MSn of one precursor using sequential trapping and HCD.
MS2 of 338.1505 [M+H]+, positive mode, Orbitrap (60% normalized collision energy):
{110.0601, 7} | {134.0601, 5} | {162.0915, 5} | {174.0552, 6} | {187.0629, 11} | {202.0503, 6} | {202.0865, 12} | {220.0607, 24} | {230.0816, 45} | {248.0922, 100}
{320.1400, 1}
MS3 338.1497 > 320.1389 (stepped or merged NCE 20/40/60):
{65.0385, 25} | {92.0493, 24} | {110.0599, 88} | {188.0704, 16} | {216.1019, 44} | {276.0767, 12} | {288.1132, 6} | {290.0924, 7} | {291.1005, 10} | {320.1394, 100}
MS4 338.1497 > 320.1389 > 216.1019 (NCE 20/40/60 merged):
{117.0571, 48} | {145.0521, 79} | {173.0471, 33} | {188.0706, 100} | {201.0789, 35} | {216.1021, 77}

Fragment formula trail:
C19H20N3O3+ -(H2O)-> C19H18N3O2+
{"formula": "C19H19N3O3", "smiles": "CCn1cc(C(=O)NCc2ccccn2)c(=O)c2cc(OC)ccc21"}
